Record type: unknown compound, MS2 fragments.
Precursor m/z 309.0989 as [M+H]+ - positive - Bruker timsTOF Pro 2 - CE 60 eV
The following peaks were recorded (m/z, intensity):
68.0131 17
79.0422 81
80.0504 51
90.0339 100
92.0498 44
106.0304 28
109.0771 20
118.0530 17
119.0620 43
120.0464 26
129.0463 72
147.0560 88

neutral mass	308.0909
precursor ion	C16H13N4O3+
fragments	147.0560 C8H7N2O+, 90.0339 C6H4N+, 79.0422 C5H5N+
formula	C16H12N4O3
rdbe	13
groups	amide, benzene ring, pyridine
smiles	NC(=O)c1ccc(NC(=O)c2cc(-c3cccnc3)on2)cc1
name	N-(4-carbamoylphenyl)-5-(pyridin-3-yl)-1,2-oxazole-3-carboxamide
